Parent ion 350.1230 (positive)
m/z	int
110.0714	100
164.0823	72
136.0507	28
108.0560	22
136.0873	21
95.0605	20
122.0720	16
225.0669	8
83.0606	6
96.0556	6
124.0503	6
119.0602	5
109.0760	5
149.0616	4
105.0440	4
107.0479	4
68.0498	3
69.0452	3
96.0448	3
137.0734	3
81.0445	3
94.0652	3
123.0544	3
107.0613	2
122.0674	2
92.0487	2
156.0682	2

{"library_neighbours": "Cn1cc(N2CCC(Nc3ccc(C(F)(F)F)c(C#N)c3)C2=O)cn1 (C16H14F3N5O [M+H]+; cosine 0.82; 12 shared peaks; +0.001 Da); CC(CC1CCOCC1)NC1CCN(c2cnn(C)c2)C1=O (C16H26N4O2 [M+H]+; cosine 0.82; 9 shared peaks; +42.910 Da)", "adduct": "[M+H]+", "formula": "C16H14F3N5O", "precursor_ion": "C16H15F3N5O+", "smiles": "Cn1cc(N2CCC(Nc3ccc(C(F)(F)F)cc3C#N)C2=O)cn1", "instrument": "Bruker timsTOF Pro 2", "collision_energy": "40 eV", "ccs": "181.6"}
